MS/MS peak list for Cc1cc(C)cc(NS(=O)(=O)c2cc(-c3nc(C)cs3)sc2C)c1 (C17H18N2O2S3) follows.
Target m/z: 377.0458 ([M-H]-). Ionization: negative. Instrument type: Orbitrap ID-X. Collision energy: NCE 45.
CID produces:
| m/z | rel. int. |
|---|---|
| 119.073 | 19 |
| 120.081 | 25 |
| 153.978 | 4 |
| 179.994 | 5 |
| 191.994 | 8 |
| 193.001 | 100 |
| 256.964 | 4 |
| 377.044 | 13 |
